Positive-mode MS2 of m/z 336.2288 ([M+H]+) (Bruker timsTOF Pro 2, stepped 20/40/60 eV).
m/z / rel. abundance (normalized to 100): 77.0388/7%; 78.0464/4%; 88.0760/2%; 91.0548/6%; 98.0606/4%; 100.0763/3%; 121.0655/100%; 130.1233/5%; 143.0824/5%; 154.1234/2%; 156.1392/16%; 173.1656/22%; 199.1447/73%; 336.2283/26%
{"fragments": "199.1447 C10H19N2O2+, 173.1656 C9H21N2O+, 156.1392 C9H18NO+, 121.0655 C8H9O+, 77.0388 C6H5+", "diagnostic_ions": "121.0655 = methoxybenzyl; 100.0763 = methylene-morpholinium; 91.0548 = benzyl/tropylium; 77.0388 = phenyl", "formula": "C18H29N3O3", "rdbe": "6", "groups": "methoxy; tertiary amine; urea; benzene ring; morpholine", "smiles": "c1cc(CNC(=O)NCC2CN(CC(C)C)CCO2)ccc1OC"}
